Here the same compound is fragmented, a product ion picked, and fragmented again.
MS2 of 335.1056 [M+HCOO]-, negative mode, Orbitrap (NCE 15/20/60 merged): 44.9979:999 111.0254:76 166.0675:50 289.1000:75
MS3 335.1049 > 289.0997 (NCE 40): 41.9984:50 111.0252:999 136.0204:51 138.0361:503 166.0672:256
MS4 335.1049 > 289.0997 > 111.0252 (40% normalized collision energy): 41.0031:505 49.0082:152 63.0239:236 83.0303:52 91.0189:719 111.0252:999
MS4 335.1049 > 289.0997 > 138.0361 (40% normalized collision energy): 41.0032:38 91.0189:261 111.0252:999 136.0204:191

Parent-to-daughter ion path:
C16H16FN2O5- -(CH2O2)-> C15H14FN2O3- -(C9H10N2O2)-> C6H4FO-
C16H16FN2O5- -(CH2O2)-> C15H14FN2O3- -(C8H9NO2)-> C7H5FNO-
1. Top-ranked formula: C15H15FN2O3
2. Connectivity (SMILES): O=C(NCc1ccoc1)NC1CCOc2ccc(F)cc21
3. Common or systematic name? 1-(6-fluoro-3,4-dihydro-2H-1-benzopyran-4-yl)-3-[(furan-3-yl)methyl]urea
